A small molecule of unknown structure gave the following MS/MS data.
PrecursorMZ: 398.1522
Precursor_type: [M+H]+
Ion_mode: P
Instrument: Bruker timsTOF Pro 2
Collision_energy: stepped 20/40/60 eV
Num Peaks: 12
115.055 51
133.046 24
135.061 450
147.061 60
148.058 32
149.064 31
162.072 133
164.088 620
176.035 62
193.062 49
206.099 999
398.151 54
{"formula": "C21H20FN3O4", "groups": "amide, benzene ring, aryl fluoride", "smiles": "c1c(F)ccc2c1CN(C(C)=O)CCC2NC(=O)c1cccc2c1oc(=O)n2C"}
